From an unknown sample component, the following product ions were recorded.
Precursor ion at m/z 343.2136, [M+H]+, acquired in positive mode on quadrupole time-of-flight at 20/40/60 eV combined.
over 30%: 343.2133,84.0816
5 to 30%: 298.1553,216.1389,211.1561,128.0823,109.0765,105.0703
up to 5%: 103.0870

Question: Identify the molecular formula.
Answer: C19H26N4O2
Question: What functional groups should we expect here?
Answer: amide; tertiary amine; benzene ring; piperidine
Question: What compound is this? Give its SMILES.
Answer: Cc1ccccc1CC(=O)N1CCCCC1c1nnc(CN(C)C)o1
Question: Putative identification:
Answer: 1-(2-{5-[(dimethylamino)methyl]-1,3,4-oxadiazol-2-yl}piperidin-1-yl)-2-(2-methylphenyl)ethan-1-one
